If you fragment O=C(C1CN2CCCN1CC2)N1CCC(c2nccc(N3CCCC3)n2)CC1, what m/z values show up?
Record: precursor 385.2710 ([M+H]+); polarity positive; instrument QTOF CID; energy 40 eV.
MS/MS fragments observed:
{385.2703, 0.12} = C21H33N6O+
{316.2115, 0.07} = C17H26N5O+
{245.1760, 0.07} = C14H21N4+
{233.1757, 0.14} = C13H21N4+
{153.1031, 0.04} = C8H13N2O+
{127.1227, 0.02} = C7H15N2+
{125.1080, 1.00} = C7H13N2+
{82.0653, 0.34} = C5H8N+
